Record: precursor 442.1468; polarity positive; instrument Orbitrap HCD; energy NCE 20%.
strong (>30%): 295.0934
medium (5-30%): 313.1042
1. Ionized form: [M+H]+
2. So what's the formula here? C19H19N7O6
3. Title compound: 2-((4-((2-Amino-4-Oxo-1H-Pteridin-6-Yl)Methylamino)Benzoyl)Amino)Pentanedioic Acid
4. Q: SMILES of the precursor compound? Nc1nc(=O)c2nc(CNc3ccc(C(=O)NC(CCC(=O)O)C(=O)O)cc3)cnc2[nH]1
